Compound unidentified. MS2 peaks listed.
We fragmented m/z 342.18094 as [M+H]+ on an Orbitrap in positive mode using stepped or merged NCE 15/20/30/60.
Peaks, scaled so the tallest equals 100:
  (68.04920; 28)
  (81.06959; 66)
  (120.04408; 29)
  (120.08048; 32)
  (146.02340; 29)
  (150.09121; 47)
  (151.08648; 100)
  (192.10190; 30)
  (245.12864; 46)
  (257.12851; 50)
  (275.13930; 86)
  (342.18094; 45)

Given [M+H]+, one obtains M = 342.18094 - 1.0073 = 341.1737 Da.
19 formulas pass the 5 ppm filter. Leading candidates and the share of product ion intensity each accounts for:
C19H23N3O3 -0.8 ppm, 100%
C14H24ClN7O +1.7 ppm, 84%
C12H23N9OS -2.8 ppm, 95%
The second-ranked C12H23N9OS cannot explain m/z 146.02340, whereas C19H23N3O3 assigns it as C8H4NO2+.
Record: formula C19H23N3O3; mass accuracy -0.8 ppm; RDBE 10; chosen by fragment support.
Main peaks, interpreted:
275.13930 C15H19N2O3+, loss of C4H5N
257.12851 C15H17N2O2+, loss of C4H7NO
245.12864 C14H17N2O2+, loss of C5H7NO
151.08648 C8H11N2O+, loss of C11H13NO2
150.09121 C9H12NO+, loss of C10H12N2O2
120.08048 C8H10N+, loss of C11H14N2O3
81.06959 C6H9+, loss of C13H15N3O3
The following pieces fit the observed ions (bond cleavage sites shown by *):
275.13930 *C1(CC(=O)Nc2cccc(C(=O)NC)c2)CCOCC1
151.08648 *Nc1cccc(C(=O)NC)c1
150.09121 *C1(n2cccc2)CCOCC1
Spectrum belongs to N-methyl-3-({[4-(1H-pyrrol-1-yl)tetrahydro-2H-pyran-4-yl]acetyl}amino)benzamide (C19H23N3O3); structure given as CNC(=O)c1cccc(NC(=O)CC2(n3cccc3)CCOCC2)c1.
